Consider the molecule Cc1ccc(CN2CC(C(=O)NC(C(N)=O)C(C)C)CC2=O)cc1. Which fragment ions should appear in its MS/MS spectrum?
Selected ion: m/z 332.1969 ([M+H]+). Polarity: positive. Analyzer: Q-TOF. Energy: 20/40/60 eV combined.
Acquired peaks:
# m/z (Th)  int
77.039  3
79.055  5
103.055  4
105.070  100
195.113  2
287.176  37
315.172  8
Collision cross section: 182.8
